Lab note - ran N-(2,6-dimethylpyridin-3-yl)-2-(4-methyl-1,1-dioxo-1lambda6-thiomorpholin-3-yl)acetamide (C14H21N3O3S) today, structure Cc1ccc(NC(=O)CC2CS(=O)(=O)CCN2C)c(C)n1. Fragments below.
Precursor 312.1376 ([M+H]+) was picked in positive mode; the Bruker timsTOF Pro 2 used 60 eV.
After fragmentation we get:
s >30%	123.0923
m 5-30%	122.0846, 149.0721, 96.0816, 82.0657, 106.0660, 147.0923, 148.0436, 80.0500, 165.1034, 121.0768, 107.0656, 108.0691, 81.0575
w <5%	94.0657
